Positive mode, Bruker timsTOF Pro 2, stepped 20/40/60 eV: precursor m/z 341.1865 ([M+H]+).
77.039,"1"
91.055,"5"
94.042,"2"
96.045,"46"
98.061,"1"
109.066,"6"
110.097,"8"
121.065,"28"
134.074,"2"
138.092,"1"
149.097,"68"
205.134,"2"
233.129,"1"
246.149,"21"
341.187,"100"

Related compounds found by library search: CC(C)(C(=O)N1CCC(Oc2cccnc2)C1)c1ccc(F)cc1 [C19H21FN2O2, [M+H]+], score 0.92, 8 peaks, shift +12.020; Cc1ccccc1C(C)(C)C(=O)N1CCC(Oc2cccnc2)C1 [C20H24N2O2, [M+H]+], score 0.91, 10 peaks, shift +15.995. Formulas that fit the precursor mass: C20H24N2O3 (+1.6 ppm), C17H28ClF3O (+3.4 ppm), C15H24F4N2O2 (+5.4 ppm); 42 CHNOPSFCl formulas within 10 ppm. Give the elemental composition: C20H24N2O3. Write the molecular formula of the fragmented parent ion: C20H25N2O3+. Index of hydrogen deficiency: 10. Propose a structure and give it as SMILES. COc1ccc(C(C)(C)C(=O)N2CCC(Oc3cccnc3)C2)cc1.
